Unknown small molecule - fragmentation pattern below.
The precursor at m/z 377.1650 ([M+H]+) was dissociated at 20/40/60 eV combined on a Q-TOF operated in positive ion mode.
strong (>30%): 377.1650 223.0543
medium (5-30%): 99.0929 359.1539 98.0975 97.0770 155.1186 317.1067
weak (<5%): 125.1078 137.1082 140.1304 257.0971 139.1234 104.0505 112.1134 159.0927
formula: C18H24N4O3S
smiles: CCC(O)CN1CCN(S(=O)(=O)c2cnc(-c3ccccc3)nc2)CC1
name: 1-{4-[(2-phenylpyrimidin-5-yl)sulfonyl]piperazin-1-yl}butan-2-ol
